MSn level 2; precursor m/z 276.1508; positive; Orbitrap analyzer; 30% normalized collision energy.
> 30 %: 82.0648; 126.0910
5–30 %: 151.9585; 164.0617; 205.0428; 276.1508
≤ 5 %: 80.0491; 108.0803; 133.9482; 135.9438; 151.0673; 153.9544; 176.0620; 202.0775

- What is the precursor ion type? [M+H]+
- Top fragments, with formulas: 202.0775 C11H9FN3+; 82.0648 C5H8N+
- Composition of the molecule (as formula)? C15H18FN3O
- Unsaturation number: 8
- Key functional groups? secondary amine, benzene ring, pyrrolidine, aryl fluoride
- Structure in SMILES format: Cc1ccc(-c2noc(CCC3CCNC3)n2)cc1F
